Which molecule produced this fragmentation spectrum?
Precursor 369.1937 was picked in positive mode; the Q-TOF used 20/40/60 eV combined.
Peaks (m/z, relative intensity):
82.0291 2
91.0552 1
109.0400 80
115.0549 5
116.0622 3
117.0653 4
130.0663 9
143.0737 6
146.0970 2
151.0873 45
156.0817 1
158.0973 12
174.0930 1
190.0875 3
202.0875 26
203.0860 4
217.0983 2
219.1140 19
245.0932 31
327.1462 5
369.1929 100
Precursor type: [M+H]+. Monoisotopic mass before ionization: 368.1848. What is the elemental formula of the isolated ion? C20H25N4O3+. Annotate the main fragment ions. 245.0932 C13H13N2O3+; 219.1140 C12H15N2O2+; 202.0875 C12H12NO2+; 151.0873 C8H11N2O+; 109.0400 C5H5N2O+. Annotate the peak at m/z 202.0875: C12H12NO2+. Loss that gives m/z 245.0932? C7H12N2. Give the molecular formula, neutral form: C20H24N4O3. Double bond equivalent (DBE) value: 11. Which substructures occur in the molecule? amide; carbamate; benzene ring; pyrazole. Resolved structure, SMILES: Cc1c(C(=O)N2CCc3c(cccc3N3CCOC3=O)C2)cnn1C(C)C.
